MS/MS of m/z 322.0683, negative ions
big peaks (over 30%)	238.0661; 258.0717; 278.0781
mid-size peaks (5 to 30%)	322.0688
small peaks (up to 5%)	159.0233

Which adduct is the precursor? [M-H]-. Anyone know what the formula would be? C11H15F2N3O4S. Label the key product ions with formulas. 278.0781 C10H14F2N3O2S-; 258.0717 C10H13FN3O2S-; 238.0661 C10H12N3O2S-; 159.0233 C5H7N2O2S-. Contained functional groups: carboxylic acid; sulfonamide; piperidine; pyrazole. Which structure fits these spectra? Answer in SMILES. c1(S(=O)(=O)N2CCC(F)(F)C(C(=O)O)C2)cnn(CC)c1. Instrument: Bruker timsTOF Pro 2. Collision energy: 20 eV. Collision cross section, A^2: 160.0.
